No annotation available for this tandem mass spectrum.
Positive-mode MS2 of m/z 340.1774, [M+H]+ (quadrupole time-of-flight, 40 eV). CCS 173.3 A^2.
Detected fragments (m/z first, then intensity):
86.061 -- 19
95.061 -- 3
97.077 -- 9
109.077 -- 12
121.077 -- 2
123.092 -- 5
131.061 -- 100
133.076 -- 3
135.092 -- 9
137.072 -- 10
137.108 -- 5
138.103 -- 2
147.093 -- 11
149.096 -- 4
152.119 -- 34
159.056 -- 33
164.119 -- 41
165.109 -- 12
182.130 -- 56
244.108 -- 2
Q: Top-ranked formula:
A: C18H21N5O2
Q: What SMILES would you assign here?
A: Cc1c(C2OCCC2NC(=O)Cc2ccc3cn[nH]c3c2)cnn1C
Q: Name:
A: N-[(2R,3S)-2-(1,5-dimethyl-1H-pyrazol-4-yl)oxolan-3-yl]-2-(1H-indazol-6-yl)acetamide
